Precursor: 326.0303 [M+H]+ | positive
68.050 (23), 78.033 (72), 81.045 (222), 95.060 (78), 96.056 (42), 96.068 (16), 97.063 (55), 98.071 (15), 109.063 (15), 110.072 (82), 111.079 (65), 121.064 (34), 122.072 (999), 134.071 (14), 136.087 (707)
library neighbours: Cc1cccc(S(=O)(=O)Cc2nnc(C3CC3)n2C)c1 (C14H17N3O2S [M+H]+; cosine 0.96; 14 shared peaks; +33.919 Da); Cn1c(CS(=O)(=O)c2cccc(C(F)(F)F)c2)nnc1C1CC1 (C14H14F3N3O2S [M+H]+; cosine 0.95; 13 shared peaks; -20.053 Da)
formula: C13H13BrFN3O
smiles: Cn1c(COc2cc(F)cc(Br)c2)nnc1C1CC1
instrument: Bruker timsTOF Pro 2
collision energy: 60 eV
ccs: 168.2
